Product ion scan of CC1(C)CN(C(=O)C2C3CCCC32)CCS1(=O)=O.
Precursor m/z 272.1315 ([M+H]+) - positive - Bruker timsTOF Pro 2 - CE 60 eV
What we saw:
n;m/z;Rel. Int.
1;79.054;1000
2;81.070;716
3;77.039;291
4;109.065;234
5;65.038;35
6;66.046;34
